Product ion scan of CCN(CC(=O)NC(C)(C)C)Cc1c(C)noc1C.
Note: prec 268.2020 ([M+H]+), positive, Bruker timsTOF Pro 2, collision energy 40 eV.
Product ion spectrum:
# INTENSE (over 30%)
110.060 [C6H8NO+]
# MODERATE (5 to 30%)
68.050 [C4H6N+] 103.087 [C4H11N2O+] 159.150 [C8H19N2O+]
# FAINT (up to 5%)
101.071 [C4H9N2O+]
